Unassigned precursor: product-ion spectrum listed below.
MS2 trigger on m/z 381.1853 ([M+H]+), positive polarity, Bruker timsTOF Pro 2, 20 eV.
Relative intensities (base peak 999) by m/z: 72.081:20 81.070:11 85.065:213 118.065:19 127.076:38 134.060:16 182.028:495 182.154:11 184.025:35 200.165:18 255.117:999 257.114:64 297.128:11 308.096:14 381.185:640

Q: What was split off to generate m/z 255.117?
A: C7H10O2
Q: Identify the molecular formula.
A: C19H28N2O4S
Q: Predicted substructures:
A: amide; sulfonamide; benzene ring
Q: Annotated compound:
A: N,N-diethyl-1-[2-(oxan-2-yl)acetyl]-2,3-dihydro-1H-indole-5-sulfonamide
Q: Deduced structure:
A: N1(C(=O)CC2CCCCO2)CCc2cc(S(=O)(=O)N(CC)CC)ccc21
